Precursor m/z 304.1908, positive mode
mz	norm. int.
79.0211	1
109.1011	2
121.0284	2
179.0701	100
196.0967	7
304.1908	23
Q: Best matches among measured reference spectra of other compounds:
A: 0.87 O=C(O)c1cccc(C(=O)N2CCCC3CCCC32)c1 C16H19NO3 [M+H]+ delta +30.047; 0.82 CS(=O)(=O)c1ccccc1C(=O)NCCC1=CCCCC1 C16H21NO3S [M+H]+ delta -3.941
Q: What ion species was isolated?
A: [M+H]+
Q: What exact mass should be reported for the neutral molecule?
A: 303.1834
Q: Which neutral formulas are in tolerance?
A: C18H25NO3 (+0.3 ppm), C8H23F2N7O3 (+1.6 ppm), C12H26N5O2P (+3.7 ppm), C13H25F4NO2 (+4.6 ppm); 8 CHNOPSFCl formulas within 5 ppm
Q: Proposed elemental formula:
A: C18H25NO3
Q: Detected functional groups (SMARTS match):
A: amide, methoxy, benzene ring
Q: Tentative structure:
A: COCCOc1ccc(C(=O)NCCC2=CCCCC2)cc1
Q: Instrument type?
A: Orbitrap ID-X
Q: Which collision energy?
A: NCE 20%
